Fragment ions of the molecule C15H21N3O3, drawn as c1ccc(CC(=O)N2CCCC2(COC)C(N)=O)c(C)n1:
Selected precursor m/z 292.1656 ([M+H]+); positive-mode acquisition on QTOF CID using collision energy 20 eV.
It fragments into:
(114.0917,68),(134.0602,14),(159.1131,13),(247.1445,28),(260.1395,6),
(275.1389,5),(292.1660,100)
